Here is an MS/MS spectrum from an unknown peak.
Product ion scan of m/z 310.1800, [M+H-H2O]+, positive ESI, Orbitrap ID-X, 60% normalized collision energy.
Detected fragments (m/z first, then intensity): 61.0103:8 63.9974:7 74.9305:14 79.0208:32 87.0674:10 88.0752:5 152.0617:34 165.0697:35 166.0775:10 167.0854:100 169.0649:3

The [M+H-H2O]+ assignment implies a neutral mass of 310.1800 + 17.0033 = 327.1833 Da.
A 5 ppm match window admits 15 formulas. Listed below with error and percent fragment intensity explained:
C20H25NO3 -0.5 ppm, 74%
C10H23F2N7O3 +0.7 ppm, 17%
C11H27FN5O3P -0.8 ppm, 57%
C12H29N3O5S +1.5 ppm, 22%
C13H22FN7O2 +4.2 ppm, 21%
Chosen: C20H25NO3. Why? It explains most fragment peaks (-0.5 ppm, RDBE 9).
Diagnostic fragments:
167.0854 C13H11+, loss of C7H13NO2
166.0775 C13H10+, loss of C7H14NO2
165.0697 C13H9+, loss of C7H15NO2
88.0752 C4H10NO+, loss of C16H14O
87.0674 C4H9NO+, loss of C16H15O
Observed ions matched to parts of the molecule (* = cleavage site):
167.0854 *C(*)(c1ccccc1)c1ccccc1
166.0775 *C(*)(c1ccccc1)c1ccccc1
165.0697 *C(*)(c1ccccc1)c1ccccc1
Identified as Benactyzine (C20H25NO3); SMILES: CCN(CC)CCOC(=O)C(O)(c1ccccc1)c1ccccc1
Which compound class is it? Benzene and substituted derivatives / Diphenylmethanes
